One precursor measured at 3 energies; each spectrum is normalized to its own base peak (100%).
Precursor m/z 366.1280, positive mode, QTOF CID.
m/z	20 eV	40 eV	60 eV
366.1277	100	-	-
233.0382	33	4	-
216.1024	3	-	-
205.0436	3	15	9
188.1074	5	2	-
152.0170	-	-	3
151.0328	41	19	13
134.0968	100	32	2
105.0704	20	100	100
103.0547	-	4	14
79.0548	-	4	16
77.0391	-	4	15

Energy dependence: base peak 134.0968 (C9H12N+) at low CE -> 105.0704 (C8H9+) at high CE.
Precursor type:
[M+H]+
Identify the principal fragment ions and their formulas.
233.0382 C11H9N2O2S+; 205.0436 C10H9N2OS+; 151.0328 C7H7N2S+; 134.0968 C9H12N+; 105.0704 C8H9+; 103.0547 C8H7+; 79.0548 C6H7+; 77.0391 C6H5+
Proposed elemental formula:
C20H19N3O2S
Give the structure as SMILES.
c1nc2cc(NC(=O)C3CC(=O)N(CCc4ccccc4)C3)ccc2s1
Name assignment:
N-(1,3-benzothiazol-5-yl)-5-oxo-1-(2-phenylethyl)pyrrolidine-3-carboxamide
